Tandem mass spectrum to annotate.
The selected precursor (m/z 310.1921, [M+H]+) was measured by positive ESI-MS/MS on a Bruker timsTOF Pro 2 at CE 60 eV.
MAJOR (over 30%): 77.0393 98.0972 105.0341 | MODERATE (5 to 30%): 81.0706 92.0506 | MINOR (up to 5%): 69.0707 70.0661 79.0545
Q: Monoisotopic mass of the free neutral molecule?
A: 309.1841
Q: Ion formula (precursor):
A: C19H24N3O+
Q: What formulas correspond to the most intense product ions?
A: 105.0341 C7H5O+; 98.0972 C6H12N+; 92.0506 C6H6N+; 81.0706 C6H9+; 77.0393 C6H5+; 69.0707 C5H9+
Q: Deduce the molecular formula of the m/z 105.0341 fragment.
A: C7H5O+
Q: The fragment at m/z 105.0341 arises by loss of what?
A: C12H19N3
Q: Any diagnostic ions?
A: 105.0341 = benzoyl, 77.0393 = phenyl
Q: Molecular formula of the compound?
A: C19H23N3O
Q: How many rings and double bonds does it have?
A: 10
Q: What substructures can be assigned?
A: amide; secondary amine; benzene ring; pyridine
Q: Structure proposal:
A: O=C(c1ccccc1)N(Cc1ccccn1)C1CCCNCC1
